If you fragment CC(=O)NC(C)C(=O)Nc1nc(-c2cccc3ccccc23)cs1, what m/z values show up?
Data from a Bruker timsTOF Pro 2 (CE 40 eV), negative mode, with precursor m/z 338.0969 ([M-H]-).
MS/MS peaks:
71.992 (151), 112.051 (164), 154.063 (33), 191.061 (546), 200.052 (27)
208.087 (230), 218.075 (29), 223.034 (66) C13H7N2S-, 224.042 (999) C13H8N2S-, 225.049 (595) C13H9N2S-
262.099 (987), 296.085 (33) C16H14N3OS-
Ion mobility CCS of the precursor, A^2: 187.7
